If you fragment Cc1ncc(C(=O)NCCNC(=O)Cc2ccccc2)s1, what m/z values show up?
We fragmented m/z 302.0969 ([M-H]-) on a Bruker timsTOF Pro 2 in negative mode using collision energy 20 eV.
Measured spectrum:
{"mass_to_charge": [85.040,98.007,117.034,184.055,203.083,302.097],
 "relInt": [12,65,2,100,64,23]}
CCS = 173.8
